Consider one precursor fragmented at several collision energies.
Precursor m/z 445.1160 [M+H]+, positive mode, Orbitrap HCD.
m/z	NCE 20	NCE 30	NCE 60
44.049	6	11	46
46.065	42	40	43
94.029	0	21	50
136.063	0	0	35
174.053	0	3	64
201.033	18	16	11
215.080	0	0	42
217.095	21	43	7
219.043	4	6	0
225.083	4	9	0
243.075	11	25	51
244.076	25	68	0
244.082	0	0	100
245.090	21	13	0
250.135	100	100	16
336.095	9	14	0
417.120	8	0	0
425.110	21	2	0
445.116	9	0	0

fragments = 425.110 C18H19F2N4O4S+; 336.095 C16H13F3N3O2+; 245.090 C11H12F3N2O+; 243.075 C11H10F3N2O+; 217.095 C10H12F3N2+; 215.080 C10H10F3N2+; 201.033 C7H9N2O3S+; 174.053 C8H7F3N+
formula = C18H19F3N4O4S
smiles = CN(C)S(=O)(=O)c1c[nH]c(C(=O)N2CCNC(=O)C2c2ccc(C(F)(F)F)cc2)c1
